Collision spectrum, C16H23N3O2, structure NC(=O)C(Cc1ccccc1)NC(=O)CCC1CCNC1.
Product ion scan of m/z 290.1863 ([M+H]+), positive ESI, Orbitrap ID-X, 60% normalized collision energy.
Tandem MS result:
+++, > 30 %: m/z 82.0647
++, 5–30 %: m/z 120.0803, 126.0909
+, ≤ 5 %: m/z 80.0491
